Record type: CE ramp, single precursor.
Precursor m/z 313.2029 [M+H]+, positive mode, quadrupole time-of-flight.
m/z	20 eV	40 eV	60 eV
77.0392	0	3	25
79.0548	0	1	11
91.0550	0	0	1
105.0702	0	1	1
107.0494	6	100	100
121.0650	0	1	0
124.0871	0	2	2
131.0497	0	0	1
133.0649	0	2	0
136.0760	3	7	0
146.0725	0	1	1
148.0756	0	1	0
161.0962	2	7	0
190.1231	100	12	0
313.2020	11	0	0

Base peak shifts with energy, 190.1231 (C12H16NO+) first, then 107.0494 (C7H7O+) at the top of the ramp.
MolecularFormula:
C18H24N4O
Inferred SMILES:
Cn1c(CN(Cc2cccc(O)c2)CC2CC2)nnc1C1CC1
